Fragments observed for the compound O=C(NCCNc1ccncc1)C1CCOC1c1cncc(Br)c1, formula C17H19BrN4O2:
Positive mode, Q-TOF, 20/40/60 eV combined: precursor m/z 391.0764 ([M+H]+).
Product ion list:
95.0604/100 = C5H7N2+
391.0768/96 = C17H20BrN4O2+
112.0762/47 = C6H10NO+
121.0762/20 = C7H9N2+
69.0334/11 = C4H5O+
164.0821/9 = C8H10N3O+
93.0574/7 = C6H7N+
94.0651/6 = C6H8N+
78.0333/4 = C5H4N+
79.0415/3 = C5H5N+
108.0684/3 = C6H8N2+
Collision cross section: 183.8
